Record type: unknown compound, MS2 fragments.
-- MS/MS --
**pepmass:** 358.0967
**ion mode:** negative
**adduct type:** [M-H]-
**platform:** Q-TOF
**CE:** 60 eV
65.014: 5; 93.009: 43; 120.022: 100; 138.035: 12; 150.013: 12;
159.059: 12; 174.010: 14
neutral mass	359.1037
precursor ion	C18H17ClN3O3-
fragments	174.010 C10H5ClN-, 150.013 C8H5ClN-, 93.009 C4HN2O-
formula	C18H18ClN3O3
rdbe	11
groups	carboxylic acid; amide; benzene ring; aryl chloride
smiles	O=C(O)c1cnc(C(=O)N(Cc2ccccc2Cl)C2CCCC2)cn1
